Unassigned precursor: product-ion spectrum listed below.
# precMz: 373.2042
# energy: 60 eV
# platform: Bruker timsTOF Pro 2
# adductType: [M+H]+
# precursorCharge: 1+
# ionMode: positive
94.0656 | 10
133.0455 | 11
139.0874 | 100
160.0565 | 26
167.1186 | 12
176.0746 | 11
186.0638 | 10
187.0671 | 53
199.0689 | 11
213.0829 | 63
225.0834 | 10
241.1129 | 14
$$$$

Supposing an [M+H]+ ion, M works out to 373.2042 - 1.0073 = 372.1969 Da.
Searched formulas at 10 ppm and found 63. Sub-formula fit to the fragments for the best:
C21H29N2O2P +0.7 ppm, 86%
C20H25FN4O2 +2.1 ppm, 97%
C10H23F3N10O2 +3.1 ppm, 83%
C12H24N10O4 -3.4 ppm, 78%
C20H28N4OS -3.9 ppm, 91%
Annotation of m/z 199.0689 as C12H8FN2+ requires C20H25FN4O2; C20H28N4OS cannot supply it.
Best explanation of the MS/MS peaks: C20H25FN4O2 (+2.1 ppm, RDBE 10).
How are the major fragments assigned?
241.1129 C15H14FN2+, loss of C5H12N2O2
213.0829 C13H10FN2+, loss of C7H16N2O2
199.0689 C12H8FN2+, loss of C8H18N2O2
187.0671 C11H8FN2+, loss of C9H18N2O2
160.0565 C10H7FN+, loss of C10H19N3O2
For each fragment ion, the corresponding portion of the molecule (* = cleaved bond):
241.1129 *Cc1cc(N2CCC(*)CC2)c2cc(F)ccc2n1
160.0565 *Cc1cc(*)c2cc(F)ccc2n1
The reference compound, c1(COC)cc(N2CCC(N3CCCNC3=O)CC2)c2cc(F)ccc2n1, has the formula C20H25FN4O2.
